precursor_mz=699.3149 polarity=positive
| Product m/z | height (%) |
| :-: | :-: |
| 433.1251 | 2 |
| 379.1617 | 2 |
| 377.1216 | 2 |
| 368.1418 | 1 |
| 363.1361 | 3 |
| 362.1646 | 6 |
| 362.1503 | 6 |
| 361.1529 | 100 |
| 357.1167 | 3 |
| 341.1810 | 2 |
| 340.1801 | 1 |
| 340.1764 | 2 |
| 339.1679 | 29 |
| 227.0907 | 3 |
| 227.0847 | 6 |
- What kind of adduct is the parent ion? [2M+Na]+
- Neutral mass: 338.1630
- Which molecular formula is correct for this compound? C20H22N2O3
- Key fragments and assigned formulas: 361.1529 C20H22N2NaO3+
- how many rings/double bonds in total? 11
- Structure, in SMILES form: CCN(CC)C(=O)c1ccc(NC(=O)C2Cc3ccccc3O2)cc1
- Instrument: Bruker timsTOF Pro 2
- Collision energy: 40 eV
- Collision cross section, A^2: 269.7
